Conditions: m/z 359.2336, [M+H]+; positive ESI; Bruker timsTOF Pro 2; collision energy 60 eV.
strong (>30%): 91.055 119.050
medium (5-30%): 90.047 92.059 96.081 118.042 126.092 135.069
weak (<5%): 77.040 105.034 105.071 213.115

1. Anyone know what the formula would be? C21H30N2O3
2. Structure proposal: O=C(c1ccc(CN2CCC(CO)CC2)cc1)N1CCCC2COCC21
